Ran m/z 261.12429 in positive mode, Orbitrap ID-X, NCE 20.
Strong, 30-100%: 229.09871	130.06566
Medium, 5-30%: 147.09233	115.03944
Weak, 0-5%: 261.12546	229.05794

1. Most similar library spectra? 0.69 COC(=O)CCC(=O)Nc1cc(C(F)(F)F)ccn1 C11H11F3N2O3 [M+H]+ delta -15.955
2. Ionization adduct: [M+H]+
3. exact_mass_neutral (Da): 260.1161
4. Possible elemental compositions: C9H19F3N2OS (0.0 ppm), C13H21ClO3 (-3.5 ppm), C14H16N2O3 (+3.5 ppm), C12H18F2N2S (+4.4 ppm); 8 CHNOPSFCl formulas within 5 ppm
5. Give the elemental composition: C14H16N2O3
6. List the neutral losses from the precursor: CH4O (methanol) to 229.09871
7. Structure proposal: COC(=O)CCC(=O)N1CCC(c2ccccc2)=N1
